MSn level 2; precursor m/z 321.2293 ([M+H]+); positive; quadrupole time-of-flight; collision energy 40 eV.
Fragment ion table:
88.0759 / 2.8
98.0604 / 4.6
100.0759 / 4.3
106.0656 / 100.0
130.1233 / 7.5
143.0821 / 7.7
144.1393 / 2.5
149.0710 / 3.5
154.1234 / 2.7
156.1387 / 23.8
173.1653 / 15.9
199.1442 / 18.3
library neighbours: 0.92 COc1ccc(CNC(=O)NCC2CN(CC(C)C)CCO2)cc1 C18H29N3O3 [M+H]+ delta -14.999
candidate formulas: C17H28N4O2 (+2.5 ppm), C15H33N2O3P (-2.7 ppm), C12H29ClN8 (+5.2 ppm); 11 CHNOPSFCl formulas within 10 ppm
formula: C17H28N4O2
precursor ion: C17H29N4O2+
smiles: CC(C)CN1CCOC(CNC(=O)NCCc2ccncc2)C1
